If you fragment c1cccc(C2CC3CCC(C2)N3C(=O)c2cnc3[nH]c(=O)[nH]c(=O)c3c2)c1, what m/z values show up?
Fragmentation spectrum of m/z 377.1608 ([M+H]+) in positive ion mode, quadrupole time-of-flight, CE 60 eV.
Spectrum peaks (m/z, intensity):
  147.020 = 100 C7H3N2O2+
  190.026 = 81 C8H4N3O3+
  91.055 = 33 C7H7+
  128.063 = 15 C10H8+
  129.071 = 13 C10H9+
  115.055 = 9 C9H7+
  119.025 = 6
  117.071 = 6 C9H9+
  105.071 = 5 C8H9+
  162.031 = 5 C7H4N3O2+
  127.055 = 3
  79.029 = 3
  141.071 = 2 C11H9+
  149.035 = 2
Collision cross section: 195.3
